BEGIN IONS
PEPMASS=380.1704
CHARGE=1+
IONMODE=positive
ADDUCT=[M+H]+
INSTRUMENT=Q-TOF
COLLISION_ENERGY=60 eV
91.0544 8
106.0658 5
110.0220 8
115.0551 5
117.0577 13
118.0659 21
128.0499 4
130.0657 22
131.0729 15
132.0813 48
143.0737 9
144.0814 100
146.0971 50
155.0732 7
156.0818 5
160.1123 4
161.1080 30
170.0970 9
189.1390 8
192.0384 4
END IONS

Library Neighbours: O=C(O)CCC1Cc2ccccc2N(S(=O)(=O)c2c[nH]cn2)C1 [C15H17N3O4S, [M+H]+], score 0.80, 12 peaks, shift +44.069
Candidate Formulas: C15H29F4NOS2 (+1.2 ppm), C18H20F3N5O (+3.0 ppm), C19H29Cl2F2N (-3.7 ppm), C13H27ClN7O2P (-5.6 ppm), C11H26FN3O10 (+7.7 ppm); 76 CHNOPSFCl formulas within 10 ppm
Formula: C18H20F3N5O
Fragments: 192.0384 C6H5F3N3O+, 189.1390 C12H17N2+, 170.0970 C12H12N+, 132.0813 C9H10N+, 91.0544 C7H7+
Diagnostic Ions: 91.0544 = benzyl/tropylium
Groups: aniline nitrogen, urea, benzene ring, pyrazole, trifluoromethyl
Smiles: c12ccccc1CC1CN(C(=O)Nc3cnn(CC(F)(F)F)c3)CCCN21
